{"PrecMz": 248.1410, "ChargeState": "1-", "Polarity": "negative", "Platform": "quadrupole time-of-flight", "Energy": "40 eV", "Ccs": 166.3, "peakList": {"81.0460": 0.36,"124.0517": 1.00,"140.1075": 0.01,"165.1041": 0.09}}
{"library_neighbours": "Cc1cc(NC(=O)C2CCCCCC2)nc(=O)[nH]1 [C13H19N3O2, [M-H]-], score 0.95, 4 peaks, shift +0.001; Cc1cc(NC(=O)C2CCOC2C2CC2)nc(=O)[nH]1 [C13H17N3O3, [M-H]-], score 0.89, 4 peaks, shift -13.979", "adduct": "[M-H]-", "neutral_mass": "249.1477", "formula": "C13H19N3O2", "fragments": "124.0517 C5H6N3O-, 81.0460 C4H5N2-", "groups": "amide, pyrimidine", "smiles": "Cc1cc(NC(=O)CC2CCCCC2)nc(=O)[nH]1"}
